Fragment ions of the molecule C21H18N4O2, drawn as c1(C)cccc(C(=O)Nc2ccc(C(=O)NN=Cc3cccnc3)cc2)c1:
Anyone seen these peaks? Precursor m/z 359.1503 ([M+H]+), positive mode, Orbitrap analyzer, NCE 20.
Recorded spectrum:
strong (>30%): 119.0490 238.0864 359.1501
medium (5-30%): 120.0443 341.1396
weak (<5%): 105.0446
